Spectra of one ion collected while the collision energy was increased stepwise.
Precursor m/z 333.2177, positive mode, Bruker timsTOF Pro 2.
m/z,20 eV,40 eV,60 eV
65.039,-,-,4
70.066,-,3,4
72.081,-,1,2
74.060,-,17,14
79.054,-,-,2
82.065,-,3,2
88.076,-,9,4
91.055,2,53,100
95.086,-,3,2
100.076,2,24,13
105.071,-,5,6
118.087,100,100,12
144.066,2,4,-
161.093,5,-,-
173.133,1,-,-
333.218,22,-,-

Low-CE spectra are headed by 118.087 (C5H12NO2+); high-CE spectra are headed by 91.055 (C7H7+).
{"adduct": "[M+H]+", "fragments": "118.087 C5H12NO2+, 100.076 C5H10NO+, 91.055 C7H7+, 74.060 C3H8NO+", "formula": "C19H28N2O3", "smiles": "O=C(NC(Cc1ccccc1)C1CCCC1)N1CCOC(CO)C1"}
